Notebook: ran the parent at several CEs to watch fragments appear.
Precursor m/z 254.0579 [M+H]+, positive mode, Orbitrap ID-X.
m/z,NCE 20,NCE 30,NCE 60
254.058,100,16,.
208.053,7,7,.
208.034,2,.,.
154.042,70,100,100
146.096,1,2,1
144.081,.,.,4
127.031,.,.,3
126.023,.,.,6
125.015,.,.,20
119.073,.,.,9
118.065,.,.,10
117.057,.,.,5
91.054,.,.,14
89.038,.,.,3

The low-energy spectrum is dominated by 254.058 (C12H13ClNO3+), the high-energy spectrum by 154.042 (C8H9ClN+).
FRAGMENTS: 154.042 C8H9ClN+; 125.015 C7H6Cl+; 91.054 C7H7+
FORMULA: C12H12ClNO3
SMILES: Cc1ccc(Cl)cc1N1CC(C(=O)O)CC1=O
NAME: 1-(5-chloro-2-methylphenyl)-5-oxopyrrolidine-3-carboxylic acid
